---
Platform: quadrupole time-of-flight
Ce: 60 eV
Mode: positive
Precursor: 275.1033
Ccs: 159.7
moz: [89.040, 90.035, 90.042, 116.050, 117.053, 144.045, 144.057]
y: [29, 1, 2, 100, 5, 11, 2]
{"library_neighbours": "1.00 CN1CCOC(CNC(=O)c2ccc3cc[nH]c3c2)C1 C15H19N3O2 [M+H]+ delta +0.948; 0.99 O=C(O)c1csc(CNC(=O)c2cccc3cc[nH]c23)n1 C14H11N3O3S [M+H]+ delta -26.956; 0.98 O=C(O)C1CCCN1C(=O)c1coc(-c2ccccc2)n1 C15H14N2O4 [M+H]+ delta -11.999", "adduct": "[M+H]+", "formula": "C14H14N2O4", "precursor_ion": "C14H15N2O4+", "fragments": "144.045 C9H6NO+, 116.050 C8H6N+", "rdbe": "9", "smiles": "O=C(O)C1CN(C(=O)c2ccc3[nH]ccc3c2)CCO1", "name": "4-(1H-indole-5-carbonyl)morpholine-2-carboxylic acid"}
